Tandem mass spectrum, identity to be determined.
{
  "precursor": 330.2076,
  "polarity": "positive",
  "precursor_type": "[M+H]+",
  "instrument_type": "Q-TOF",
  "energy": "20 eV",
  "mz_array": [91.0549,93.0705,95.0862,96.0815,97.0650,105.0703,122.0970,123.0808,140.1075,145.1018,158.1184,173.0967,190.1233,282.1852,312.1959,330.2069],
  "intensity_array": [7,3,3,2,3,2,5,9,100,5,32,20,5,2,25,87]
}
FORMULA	C20H27NO3
SMILES	O=C(CC1CC(c2ccccc2)C1)NC1CC(O)C12CCOCC2
